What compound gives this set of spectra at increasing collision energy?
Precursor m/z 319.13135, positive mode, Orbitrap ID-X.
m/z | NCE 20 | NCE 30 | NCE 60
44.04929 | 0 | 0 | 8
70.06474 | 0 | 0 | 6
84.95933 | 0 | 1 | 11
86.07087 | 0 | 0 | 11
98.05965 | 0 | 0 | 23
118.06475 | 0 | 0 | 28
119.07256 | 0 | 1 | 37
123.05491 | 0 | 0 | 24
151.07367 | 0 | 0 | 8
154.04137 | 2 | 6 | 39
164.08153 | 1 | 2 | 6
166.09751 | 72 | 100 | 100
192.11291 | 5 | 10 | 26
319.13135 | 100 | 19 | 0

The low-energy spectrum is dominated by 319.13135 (C16H20ClN4O+), the high-energy spectrum by 166.09751 (C8H12N3O+).
adduct	[M+H]+
formula	C16H19ClN4O
smiles	CCc1cc(=O)nc(N2CCN(c3ccccc3Cl)CC2)[nH]1
